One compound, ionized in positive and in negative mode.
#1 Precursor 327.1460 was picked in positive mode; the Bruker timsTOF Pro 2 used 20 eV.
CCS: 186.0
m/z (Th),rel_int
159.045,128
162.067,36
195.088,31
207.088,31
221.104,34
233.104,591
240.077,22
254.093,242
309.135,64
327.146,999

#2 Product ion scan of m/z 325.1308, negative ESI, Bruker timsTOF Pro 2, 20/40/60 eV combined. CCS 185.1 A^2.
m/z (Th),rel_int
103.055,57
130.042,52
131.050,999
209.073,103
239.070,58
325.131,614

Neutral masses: 326.1387 from 327.1460 as [M+H]+; 326.1381 from 325.1308 as [M-H]-.
- What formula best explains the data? C17H18N4O3
- Key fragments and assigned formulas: from the [M+H]+ precursor, 309.135 C17H17N4O2+, 254.093 C14H12N3O2+, 233.104 C11H13N4O2+, 162.067 C8H8N3O+, 159.045 C10H7O2+
- Identify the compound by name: N-{1-[(dimethylcarbamoyl)methyl]-1H-pyrazol-4-yl}-2H-chromene-3-carboxamide
- Write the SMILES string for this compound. CN(C)C(=O)Cn1cc(NC(=O)C2=Cc3ccccc3OC2)cn1
